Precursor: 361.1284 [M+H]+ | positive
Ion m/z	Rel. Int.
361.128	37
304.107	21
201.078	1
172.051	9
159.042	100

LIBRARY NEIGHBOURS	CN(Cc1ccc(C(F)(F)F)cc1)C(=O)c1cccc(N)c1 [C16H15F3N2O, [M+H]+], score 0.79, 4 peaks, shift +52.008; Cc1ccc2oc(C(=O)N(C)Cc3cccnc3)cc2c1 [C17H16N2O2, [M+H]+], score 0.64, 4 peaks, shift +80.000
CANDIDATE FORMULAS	C14H27Cl2FN2OS (+1.7 ppm), C18H15F3N4O (+3.7 ppm), C16H12N10O (+4.4 ppm), C15H19F3N4OS (-5.7 ppm); 100 CHNOPSFCl formulas within 10 ppm
FORMULA	C18H15F3N4O
FRAGMENTS	172.051 C9H6N3O+; 159.042 C8H6F3+
RDBE	12
GROUPS	amide, benzene ring, trifluoromethyl
SMILES	CN(Cc1ccc(C(F)(F)F)cc1)C(=O)c1cnn(-c2ccccc2)n1
INSTRUMENT	Bruker timsTOF Pro 2
COLLISION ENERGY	20 eV
